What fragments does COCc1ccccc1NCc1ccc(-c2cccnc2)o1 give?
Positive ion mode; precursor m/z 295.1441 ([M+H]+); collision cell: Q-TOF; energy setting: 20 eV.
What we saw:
106.029 <4%> 106.066 <3%> 108.045 <3%> 118.066 <25%> 130.065 <3%> 146.061 <12%> 158.061 <100%> 184.076 <4%> 235.122 <2%> 245.108 <7%> 261.103 <2%> 263.119 <91%> 295.144 <4%>
